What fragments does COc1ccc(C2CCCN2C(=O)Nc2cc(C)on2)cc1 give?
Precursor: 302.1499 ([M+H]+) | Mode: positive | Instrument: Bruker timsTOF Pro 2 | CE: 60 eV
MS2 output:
# ProductMz Abund label
77.039 30 C6H5+
91.055 98 C7H7+
103.055 58 C8H7+
115.055 23 C9H7+
117.070 24 C9H9+
121.065 100 C8H9O+
127.055 20 C10H7+
128.062 47 C10H8+
129.070 30 C10H9+
131.050 85 C9H7O+
145.065 21 C10H9O+
146.073 47 C8H8N3+
